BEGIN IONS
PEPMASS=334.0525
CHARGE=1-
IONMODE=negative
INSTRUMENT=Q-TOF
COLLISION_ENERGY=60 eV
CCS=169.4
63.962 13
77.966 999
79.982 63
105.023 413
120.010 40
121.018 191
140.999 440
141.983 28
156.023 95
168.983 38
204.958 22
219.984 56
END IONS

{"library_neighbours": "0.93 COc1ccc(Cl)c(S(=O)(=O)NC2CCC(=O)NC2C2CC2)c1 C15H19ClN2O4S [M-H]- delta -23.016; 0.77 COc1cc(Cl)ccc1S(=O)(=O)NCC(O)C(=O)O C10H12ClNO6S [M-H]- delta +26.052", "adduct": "[M-H]-", "formula": "C13H18ClNO5S", "fragments": "219.984 C7H7ClNO3S-, 79.982 H2NO2S-, 77.966 NO2S-", "smiles": "COc1ccc(Cl)c(S(=O)(=O)NCC(C(=O)O)C(C)C)c1"}
